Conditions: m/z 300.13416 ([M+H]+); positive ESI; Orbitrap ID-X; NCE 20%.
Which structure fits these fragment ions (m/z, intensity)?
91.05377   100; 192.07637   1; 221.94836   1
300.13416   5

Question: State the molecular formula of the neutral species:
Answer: C16H17N3O3
Question: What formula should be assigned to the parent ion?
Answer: C16H18N3O3+
Question: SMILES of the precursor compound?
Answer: Cc1cc(C(=O)N(CCC(=O)O)Cc2ccccc2)ncn1
